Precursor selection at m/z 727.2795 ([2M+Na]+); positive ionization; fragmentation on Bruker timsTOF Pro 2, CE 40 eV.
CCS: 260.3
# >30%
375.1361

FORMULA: C17H24N2O4S
PRECURSOR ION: C34H48N4NaO8S2+
